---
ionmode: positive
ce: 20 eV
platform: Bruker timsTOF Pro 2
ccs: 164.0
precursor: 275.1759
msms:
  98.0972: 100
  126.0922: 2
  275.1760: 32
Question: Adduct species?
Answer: [M+H]+
Question: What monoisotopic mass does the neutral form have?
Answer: 274.1681
Question: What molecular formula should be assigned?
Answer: C16H22N2O2
Question: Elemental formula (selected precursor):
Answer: C16H23N2O2+
Question: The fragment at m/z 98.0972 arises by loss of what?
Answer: C10H11NO2
Question: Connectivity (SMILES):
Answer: CCN(CC(=O)N1CCCc2cccc(O)c21)C1CC1
Question: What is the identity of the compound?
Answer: 2-[cyclopropyl(ethyl)amino]-1-(8-hydroxy-1,2,3,4-tetrahydroquinolin-1-yl)ethan-1-one
